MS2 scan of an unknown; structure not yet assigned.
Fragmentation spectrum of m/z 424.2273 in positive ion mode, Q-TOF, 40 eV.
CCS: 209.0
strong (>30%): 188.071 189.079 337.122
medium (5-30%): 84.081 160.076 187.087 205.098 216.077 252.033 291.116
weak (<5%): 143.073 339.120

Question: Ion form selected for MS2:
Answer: [M+H]+
Question: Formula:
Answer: C21H33N3O4S
Question: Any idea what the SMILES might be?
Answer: CCC(C)(C)NC(=O)c1cc(S(=O)(=O)N2CCCCC2)ccc1N1CCOCC1
